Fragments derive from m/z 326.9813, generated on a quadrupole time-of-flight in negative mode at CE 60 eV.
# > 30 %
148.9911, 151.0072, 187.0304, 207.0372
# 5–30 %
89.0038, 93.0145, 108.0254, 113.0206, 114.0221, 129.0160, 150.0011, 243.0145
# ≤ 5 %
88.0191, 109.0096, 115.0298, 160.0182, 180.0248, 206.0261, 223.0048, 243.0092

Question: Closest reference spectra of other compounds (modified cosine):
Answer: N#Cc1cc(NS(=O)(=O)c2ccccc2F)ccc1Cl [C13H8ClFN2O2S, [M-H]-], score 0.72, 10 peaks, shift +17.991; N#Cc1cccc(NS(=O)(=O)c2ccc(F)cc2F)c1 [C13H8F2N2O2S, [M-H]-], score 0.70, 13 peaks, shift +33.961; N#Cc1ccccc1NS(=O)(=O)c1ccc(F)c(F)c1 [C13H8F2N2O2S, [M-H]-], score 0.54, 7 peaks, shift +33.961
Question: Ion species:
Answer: [M-H]-
Question: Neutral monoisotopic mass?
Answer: 327.9885
Question: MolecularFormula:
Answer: C13H7ClF2N2O2S
Question: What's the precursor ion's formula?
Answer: C13H6ClF2N2O2S-
Question: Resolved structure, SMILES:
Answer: N#Cc1cc(NS(=O)(=O)c2ccc(F)cc2F)ccc1Cl
